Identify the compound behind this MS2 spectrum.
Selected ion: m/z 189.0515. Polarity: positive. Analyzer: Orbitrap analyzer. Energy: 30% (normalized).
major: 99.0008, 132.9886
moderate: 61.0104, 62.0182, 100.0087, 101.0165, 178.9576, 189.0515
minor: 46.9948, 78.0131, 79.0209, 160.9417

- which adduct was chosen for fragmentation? [M+H]+
- Assigned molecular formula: C7H12N2S2
- Which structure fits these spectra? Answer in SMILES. CCC(C)SSc1ncc[nH]1
